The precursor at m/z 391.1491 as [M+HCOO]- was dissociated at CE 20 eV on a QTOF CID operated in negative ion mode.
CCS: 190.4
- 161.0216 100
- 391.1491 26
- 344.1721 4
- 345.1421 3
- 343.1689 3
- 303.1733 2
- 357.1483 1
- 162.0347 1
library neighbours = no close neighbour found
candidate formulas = C16H21F3N2O3 (+1.4 ppm), C19H23FN2OS (-1.8 ppm), C22H19FN2O (+8.0 ppm), C11H28ClN4O4P (-8.0 ppm); 66 CHNOPSFCl formulas within 10 ppm
formula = C16H21F3N2O3
smiles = CC(O)C1CCN(C(=O)NCCOc2ccc(C(F)(F)F)cc2)C1
name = 3-(1-hydroxyethyl)-N-{2-[4-(trifluoromethyl)phenoxy]ethyl}pyrrolidine-1-carboxamide
